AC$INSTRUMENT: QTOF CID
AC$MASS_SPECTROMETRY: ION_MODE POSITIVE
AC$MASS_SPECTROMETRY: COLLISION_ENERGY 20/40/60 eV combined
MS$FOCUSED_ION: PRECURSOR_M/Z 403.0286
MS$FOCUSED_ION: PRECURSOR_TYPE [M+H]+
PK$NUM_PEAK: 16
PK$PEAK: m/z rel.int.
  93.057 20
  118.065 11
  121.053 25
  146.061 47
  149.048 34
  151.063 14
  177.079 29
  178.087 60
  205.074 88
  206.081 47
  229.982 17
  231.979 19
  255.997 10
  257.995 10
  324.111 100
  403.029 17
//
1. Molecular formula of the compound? C18H15BrN2O4
2. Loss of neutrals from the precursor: Br (a bromine radical) to 324.111
3. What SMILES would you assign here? CC(Oc1ccc(C#N)cc1)C(=O)Nc1cc2c(cc1Br)OCCO2
